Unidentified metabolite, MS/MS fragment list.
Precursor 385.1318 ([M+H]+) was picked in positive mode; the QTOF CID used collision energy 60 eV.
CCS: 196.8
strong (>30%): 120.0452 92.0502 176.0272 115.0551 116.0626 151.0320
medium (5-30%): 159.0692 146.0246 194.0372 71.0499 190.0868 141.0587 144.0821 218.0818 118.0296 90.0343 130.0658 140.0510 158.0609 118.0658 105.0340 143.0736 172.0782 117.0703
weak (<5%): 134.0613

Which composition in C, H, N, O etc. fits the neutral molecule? C21H21ClN2O3
Can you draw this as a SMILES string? O=C(Nc1cccc(C(=O)N2CCc3c(Cl)cccc3C2)c1)C1CCCO1
